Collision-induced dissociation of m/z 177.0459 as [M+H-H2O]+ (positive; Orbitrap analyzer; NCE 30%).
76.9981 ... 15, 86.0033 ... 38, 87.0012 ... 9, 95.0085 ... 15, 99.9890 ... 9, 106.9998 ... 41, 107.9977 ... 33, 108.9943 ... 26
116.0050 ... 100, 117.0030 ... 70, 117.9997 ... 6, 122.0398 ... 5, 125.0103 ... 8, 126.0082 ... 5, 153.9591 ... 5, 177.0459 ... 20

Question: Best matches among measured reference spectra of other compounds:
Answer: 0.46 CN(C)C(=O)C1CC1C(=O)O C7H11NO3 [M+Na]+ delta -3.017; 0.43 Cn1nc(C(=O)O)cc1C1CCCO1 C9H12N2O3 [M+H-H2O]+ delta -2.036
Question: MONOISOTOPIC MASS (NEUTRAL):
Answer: 194.0492
Question: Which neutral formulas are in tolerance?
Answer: C9H7FN2O2 (+0.2 ppm), C10H11O2P (-2.5 ppm), C11H11ClO (-3.4 ppm); 4 CHNOPSFCl formulas within 5 ppm
Question: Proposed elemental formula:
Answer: C9H7FN2O2
Question: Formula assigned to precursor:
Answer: C9H6FN2O+
